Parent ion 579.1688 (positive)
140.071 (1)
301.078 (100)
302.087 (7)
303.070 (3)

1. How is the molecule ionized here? [2M+Na]+
2. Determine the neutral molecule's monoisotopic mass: 278.0889
3. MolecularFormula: C14H15FN2OS
4. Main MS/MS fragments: 301.078 C14H15FN2NaOS+
5. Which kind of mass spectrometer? Bruker timsTOF Pro 2
6. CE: 20/40/60 eV combined
7. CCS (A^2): 221.8
